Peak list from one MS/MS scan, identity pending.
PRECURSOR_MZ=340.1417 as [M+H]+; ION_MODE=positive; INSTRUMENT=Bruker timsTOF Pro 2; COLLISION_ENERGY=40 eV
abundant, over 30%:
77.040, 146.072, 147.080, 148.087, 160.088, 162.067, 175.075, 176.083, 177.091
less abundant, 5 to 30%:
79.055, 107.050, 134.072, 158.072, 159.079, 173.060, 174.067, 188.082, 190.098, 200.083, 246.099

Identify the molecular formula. C17H17N5O3
Functional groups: amide; methoxy; benzene ring
Deduced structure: COc1ccc(NC(=O)COc2ccccc2)cc1-n1nnnc1C
